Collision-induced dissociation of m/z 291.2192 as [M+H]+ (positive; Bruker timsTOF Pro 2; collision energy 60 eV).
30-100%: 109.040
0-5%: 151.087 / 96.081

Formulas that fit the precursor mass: C13H27FN4O2 (+0.4 ppm), C16H26N4O (+4.3 ppm), C16H34S2 (+6.0 ppm), C13H30N4OS (-7.3 ppm), C15H30O5 (+9.0 ppm); 8 CHNOPSFCl formulas within 10 ppm
State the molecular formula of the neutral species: C16H26N4O
List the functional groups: amide, tertiary amine, piperidine, pyrrolidine, pyrazole
Molecular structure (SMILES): Cc1cc(C(=O)N2CCCC3CN(C)CC32)nn1C(C)C
